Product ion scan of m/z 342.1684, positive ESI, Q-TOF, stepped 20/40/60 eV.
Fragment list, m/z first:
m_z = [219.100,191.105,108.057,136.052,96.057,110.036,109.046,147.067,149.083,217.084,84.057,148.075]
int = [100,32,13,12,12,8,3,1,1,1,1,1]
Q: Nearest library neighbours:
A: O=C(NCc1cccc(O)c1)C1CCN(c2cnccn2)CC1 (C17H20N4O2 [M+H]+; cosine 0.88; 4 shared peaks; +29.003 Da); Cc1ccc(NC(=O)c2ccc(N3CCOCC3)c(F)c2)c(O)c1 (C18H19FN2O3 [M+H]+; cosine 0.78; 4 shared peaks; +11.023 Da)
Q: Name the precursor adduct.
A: [M+H]+
Q: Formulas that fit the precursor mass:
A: C15H32ClNOS2 (-0.8 ppm), C13H28FN3O2S2 (+1.2 ppm), C14H24N5O3P (-1.6 ppm), C16H19N7O2 (+3.2 ppm), C21H19N5 (-8.6 ppm); 43 CHNOPSFCl formulas within 10 ppm
Q: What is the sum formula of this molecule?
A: C16H19N7O2
Q: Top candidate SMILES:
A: COc1ccccc1NC(=O)c1c(C)n[nH]c1NCc1cnn(C)n1
